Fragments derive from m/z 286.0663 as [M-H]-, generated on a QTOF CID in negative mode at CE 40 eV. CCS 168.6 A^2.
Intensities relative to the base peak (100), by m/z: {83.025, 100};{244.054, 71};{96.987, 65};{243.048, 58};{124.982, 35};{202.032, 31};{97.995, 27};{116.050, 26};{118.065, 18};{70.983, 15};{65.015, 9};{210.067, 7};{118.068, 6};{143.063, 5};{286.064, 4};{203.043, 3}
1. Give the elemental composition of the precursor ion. C14H12N3O2S-
2. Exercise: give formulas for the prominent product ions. 244.054 C12H10N3OS-, 124.982 C4HN2OS-, 96.987 C3HN2S-
3. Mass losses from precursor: C2H2O (ketene) to 244.054
4. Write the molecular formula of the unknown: C14H13N3O2S
5. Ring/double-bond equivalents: 10
6. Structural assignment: CC(=O)Nc1nc(C(=O)N2CCc3ccccc32)cs1
7. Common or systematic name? N-[4-(2,3-dihydro-1H-indole-1-carbonyl)-1,3-thiazol-2-yl]acetamide
